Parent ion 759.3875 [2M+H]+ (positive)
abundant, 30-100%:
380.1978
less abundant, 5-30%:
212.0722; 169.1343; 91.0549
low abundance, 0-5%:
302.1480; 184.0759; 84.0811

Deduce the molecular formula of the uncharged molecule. C22H25N3O3. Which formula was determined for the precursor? C44H51N6O6+. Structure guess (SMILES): O=C(c1ccnc(OCc2ccccc2)c1)N1CCCC(N2CCCC2=O)C1. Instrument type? Bruker timsTOF Pro 2. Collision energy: 20/40/60 eV combined. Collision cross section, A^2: 267.0.
